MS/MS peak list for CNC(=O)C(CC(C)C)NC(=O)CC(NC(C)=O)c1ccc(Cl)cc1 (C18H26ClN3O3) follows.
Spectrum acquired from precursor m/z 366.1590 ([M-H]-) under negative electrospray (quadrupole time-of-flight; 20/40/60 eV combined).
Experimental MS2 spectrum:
<mz_array>82.0657 112.0282 125.0357 141.1033 143.1194 169.0980 185.1287 250.1005 276.0800 307.1222 366.1598</mz_array>
<intensity_array>3 9 4 9 11 12 4 2 2 100 11</intensity_array>
<assignment>"C5H8N-" "" "C5H5N2O2-" "C7H13N2O-" "C7H15N2O-" "C8H13N2O2-" "C9H17N2O2-" "C14H17ClNO-" "C15H15ClNO2-" "C16H20ClN2O2-" "C18H25ClN3O3-"</assignment>
Ion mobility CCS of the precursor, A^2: 189.8
